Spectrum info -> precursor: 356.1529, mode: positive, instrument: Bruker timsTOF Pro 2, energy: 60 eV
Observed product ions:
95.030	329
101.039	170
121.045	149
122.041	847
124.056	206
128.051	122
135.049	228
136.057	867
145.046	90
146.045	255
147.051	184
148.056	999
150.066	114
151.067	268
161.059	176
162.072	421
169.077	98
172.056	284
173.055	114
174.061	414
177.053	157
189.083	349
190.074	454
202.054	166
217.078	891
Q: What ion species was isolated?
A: [M+H]+
Q: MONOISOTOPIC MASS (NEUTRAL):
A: 355.1445
Q: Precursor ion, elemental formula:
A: C18H19FN5O2+
Q: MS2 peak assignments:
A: 217.078 C12H10FN2O+; 189.083 C11H10FN2+; 174.061 C10H7FN2+
Q: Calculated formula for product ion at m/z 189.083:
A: C11H10FN2+
Q: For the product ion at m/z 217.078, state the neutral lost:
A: C6H9N3O
Q: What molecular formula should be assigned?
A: C18H18FN5O2
Q: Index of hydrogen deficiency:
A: 12
Q: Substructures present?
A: amide, benzene ring, pyrazole, aryl fluoride
Q: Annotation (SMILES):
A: Cc1nn(-c2ccc(F)cc2)c(C)c1C(=O)NCc1nc(C2CC2)no1
